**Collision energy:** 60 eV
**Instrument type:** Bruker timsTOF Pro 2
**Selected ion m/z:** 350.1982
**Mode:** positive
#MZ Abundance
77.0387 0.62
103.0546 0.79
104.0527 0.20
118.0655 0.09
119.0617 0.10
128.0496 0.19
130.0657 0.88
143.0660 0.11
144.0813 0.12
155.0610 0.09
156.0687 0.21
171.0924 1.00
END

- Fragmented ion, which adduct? [M+H]+
- What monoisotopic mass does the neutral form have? 349.1903
- Loss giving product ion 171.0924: C9H13N3O
- Identify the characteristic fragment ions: 77.0387 = phenyl
- What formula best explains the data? C20H23N5O
- What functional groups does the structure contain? aniline nitrogen; benzene ring; pyridine; morpholine; pyrazole
- Enter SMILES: Cc1nn(-c2ccccc2)cc1CNc1cccnc1N1CCOCC1
